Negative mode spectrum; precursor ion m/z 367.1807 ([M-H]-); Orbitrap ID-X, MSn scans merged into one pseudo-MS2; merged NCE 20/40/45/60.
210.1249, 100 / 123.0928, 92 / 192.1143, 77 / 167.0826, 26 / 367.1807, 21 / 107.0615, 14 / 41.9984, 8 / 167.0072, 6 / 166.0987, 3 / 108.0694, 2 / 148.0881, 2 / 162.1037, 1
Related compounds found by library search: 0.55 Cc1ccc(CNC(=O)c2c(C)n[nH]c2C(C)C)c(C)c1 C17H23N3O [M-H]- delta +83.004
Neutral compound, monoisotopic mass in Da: 368.1882
Formulas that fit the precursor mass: C17H28N4O3S (-0.6 ppm), C12H29ClN8OS (+1.7 ppm), C19H29ClN2O3 (+3.5 ppm), C10H25FN10O2S (+3.6 ppm); 25 CHNOPSFCl formulas within 5 ppm
What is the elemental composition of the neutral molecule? C17H28N4O3S
Tentative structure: CN=S1(=O)CCC2(CC1)CN(C(=O)c1nc[nH]c1C(C)(C)C)CCO2
